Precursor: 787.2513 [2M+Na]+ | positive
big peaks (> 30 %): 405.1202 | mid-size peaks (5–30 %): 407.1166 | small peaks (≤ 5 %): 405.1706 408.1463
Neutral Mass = 382.1309
Formula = C19H19ClN6O
Precursor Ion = C38H38Cl2N12NaO2+
Instrument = Bruker timsTOF Pro 2
Collision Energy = 20 eV
Ccs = 270.1
